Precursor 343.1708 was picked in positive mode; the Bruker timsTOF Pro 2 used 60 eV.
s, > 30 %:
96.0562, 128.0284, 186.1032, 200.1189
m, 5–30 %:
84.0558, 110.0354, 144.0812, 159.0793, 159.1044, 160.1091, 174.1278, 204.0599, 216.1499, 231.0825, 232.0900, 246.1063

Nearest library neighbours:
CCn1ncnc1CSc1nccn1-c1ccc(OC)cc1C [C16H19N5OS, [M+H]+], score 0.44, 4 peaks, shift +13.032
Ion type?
[M+H]+
Molecular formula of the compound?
C17H22N6S
Write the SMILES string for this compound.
Cn1ncnc1CSc1nnc(-c2ccc(C(C)(C)C)cc2)n1C
